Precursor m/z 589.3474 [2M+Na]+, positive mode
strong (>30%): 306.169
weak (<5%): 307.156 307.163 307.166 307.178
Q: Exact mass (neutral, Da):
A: 283.1784
Q: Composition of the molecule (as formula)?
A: C15H25NO4
Q: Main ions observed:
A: 306.169 C15H25NNaO4+
Q: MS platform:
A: Bruker timsTOF Pro 2
Q: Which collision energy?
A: 60 eV
Q: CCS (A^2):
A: 246.7
